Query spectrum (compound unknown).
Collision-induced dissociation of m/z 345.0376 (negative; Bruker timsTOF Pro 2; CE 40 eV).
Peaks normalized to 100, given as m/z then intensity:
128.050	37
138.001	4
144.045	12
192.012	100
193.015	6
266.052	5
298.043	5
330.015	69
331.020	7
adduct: [M-H]-
neutral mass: 346.0446
fragments: 330.015 C15H10N2O3S2-; 266.052 C15H10N2OS-; 192.012 C9H6NO2S-; 138.001 C6H4NOS-; 128.050 C9H6N-
formula: C16H14N2O3S2
groups: aniline nitrogen, sulfonamide, benzene ring, pyridine
smiles: CS(=O)c1ccc(NS(=O)(=O)c2ccc3ncccc3c2)cc1
